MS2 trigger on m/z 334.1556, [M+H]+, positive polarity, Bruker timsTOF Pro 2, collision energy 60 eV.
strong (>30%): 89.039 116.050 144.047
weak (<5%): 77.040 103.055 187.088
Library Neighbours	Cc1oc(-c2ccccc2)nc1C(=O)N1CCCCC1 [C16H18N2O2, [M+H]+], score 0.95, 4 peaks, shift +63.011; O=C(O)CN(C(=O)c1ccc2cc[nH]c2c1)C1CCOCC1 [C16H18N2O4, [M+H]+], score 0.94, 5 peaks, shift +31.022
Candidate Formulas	C14H24ClF4NO (+0.2 ppm), C13H19N9S (-0.3 ppm), C20H19N3O2 (+1.8 ppm), C12H23N5O4S (+3.7 ppm); 47 CHNOPSFCl formulas within 10 ppm
Formula	C20H19N3O2
Precursor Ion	C20H20N3O2+
Smiles	Cc1ccccc1C1C(=O)NCCN1C(=O)c1cccc(CC#N)c1
